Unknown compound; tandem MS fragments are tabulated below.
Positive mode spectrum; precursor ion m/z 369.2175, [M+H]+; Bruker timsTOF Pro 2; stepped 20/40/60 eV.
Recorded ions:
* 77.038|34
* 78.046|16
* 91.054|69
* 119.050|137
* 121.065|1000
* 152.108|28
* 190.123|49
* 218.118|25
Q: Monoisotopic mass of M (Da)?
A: 368.2100
Q: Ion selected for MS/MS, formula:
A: C22H29N2O3+
Q: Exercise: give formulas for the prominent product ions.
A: 190.123 C12H16NO+; 121.065 C8H9O+; 119.050 C8H7O+; 91.054 C7H7+; 77.038 C6H5+
Q: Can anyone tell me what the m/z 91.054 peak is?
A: C7H7+
Q: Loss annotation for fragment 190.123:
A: C10H13NO2
Q: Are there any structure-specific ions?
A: 121.065 = methoxybenzyl; 91.054 = benzyl/tropylium; 77.038 = phenyl
Q: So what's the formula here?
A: C22H28N2O3
Q: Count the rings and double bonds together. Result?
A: 10
Q: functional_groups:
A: amide; methoxy; benzene ring
Q: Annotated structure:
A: COc1ccc(CN(C)C(=O)C(NC(=O)c2cccc(C)c2)C(C)C)cc1
